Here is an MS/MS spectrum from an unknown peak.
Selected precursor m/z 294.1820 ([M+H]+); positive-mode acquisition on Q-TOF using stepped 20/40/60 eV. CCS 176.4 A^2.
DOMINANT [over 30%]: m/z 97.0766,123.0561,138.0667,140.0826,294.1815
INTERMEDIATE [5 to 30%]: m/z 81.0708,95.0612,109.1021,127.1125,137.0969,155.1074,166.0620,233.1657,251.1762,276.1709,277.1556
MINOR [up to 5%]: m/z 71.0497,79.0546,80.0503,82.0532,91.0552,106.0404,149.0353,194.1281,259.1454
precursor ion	C15H24N3O3+
fragments	276.1709 C15H22N3O2+, 140.0826 C6H10N3O+, 138.0667 C6H8N3O+, 123.0561 C6H7N2O+, 97.0766 C5H9N2+
formula	C15H23N3O3
rdbe	6
groups	amide
smiles	CC(C)C1OCCCC1C(=O)Nc1cc(C(N)=O)n(C)c1
